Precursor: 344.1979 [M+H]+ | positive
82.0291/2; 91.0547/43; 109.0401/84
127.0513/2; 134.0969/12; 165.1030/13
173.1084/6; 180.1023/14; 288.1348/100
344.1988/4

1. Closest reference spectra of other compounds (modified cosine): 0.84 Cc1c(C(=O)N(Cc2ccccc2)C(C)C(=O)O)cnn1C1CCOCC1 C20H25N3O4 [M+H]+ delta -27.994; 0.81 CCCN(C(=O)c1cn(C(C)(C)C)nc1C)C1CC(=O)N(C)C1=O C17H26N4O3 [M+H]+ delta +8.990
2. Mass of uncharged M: 343.1896
3. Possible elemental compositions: C19H25N3O3 (+3.0 ppm), C11H30ClN7OS (-4.3 ppm), C14H26ClN7O (+5.5 ppm), C12H30FN5OS2 (+8.9 ppm), C16H27ClFN5 (-9.6 ppm); 39 CHNOPSFCl formulas within 10 ppm
4. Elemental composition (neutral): C19H25N3O3
5. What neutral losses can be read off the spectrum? C4H8 (butene) to 288.1348
6. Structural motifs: carboxylic acid; amide; benzene ring; pyrazole
7. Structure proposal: Cc1c(C(=O)N(Cc2ccccc2)C(C)C(=O)O)cnn1C(C)(C)C
8. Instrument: Bruker timsTOF Pro 2
9. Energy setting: stepped 20/40/60 eV
10. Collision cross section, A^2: 181.1
